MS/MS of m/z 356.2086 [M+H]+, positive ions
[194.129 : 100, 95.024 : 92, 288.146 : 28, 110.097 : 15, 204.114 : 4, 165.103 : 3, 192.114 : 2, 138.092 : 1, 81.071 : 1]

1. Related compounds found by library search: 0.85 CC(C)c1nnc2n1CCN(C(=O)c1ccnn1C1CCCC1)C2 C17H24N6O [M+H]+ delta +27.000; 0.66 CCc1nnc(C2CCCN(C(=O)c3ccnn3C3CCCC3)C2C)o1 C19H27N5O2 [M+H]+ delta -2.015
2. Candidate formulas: C19H25N5O2 (+1.4 ppm), C11H29N7O4S (+3.2 ppm), C19H30FNO2S (+9.0 ppm); 34 CHNOPSFCl formulas within 10 ppm
3. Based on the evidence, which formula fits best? C19H25N5O2
4. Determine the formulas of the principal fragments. 288.146 C14H18N5O2+; 194.129 C10H16N3O+; 95.024 C4H3N2O+
5. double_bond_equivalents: 10
6. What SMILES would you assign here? Cc1noc(C23CCCC2CN(C(=O)c2ccnn2C2CCCC2)C3)n1
7. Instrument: Bruker timsTOF Pro 2
8. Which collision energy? 40 eV
9. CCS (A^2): 185.0
